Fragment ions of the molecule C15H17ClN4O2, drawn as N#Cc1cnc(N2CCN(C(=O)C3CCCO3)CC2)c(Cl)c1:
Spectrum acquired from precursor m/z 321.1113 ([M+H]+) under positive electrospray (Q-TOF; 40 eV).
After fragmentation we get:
intense (>30%): 71.049; 180.033
moderate (5-30%): 161.097; 162.100; 223.075
faint (<5%): 153.022; 206.050
